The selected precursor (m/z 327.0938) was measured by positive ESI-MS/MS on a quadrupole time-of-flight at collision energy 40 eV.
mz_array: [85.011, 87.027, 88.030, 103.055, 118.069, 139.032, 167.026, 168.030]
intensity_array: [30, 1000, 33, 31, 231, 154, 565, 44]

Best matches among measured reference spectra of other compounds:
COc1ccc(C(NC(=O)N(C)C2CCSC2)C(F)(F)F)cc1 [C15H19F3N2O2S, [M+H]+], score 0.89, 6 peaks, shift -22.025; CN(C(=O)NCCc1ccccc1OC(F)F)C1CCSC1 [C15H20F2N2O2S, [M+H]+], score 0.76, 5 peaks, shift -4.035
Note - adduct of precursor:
[M+H]+
exact_mass_neutral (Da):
326.0856
Formula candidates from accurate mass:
C15H16ClF5 (+1.4 ppm), C12H22O6S2 (+2.3 ppm), C15H19ClN2O2S (+2.9 ppm), C9H19F4N2O2PS (+7.4 ppm), C16H14N4O2S (+8.5 ppm); 83 CHNOPSFCl formulas within 10 ppm
Formula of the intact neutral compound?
C15H19ClN2O2S
Fragment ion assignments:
167.026 C9H8ClO+, 118.069 C5H12NS+, 87.027 C4H7S+
List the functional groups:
urea; thioether; benzene ring; aryl chloride
Report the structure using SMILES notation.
CN(C(=O)NCc1cc(Cl)cc2c1OCC2)C1CCSC1
Compound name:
1-[(5-chloro-2,3-dihydro-1-benzofuran-7-yl)methyl]-3-methyl-3-(thiolan-3-yl)urea
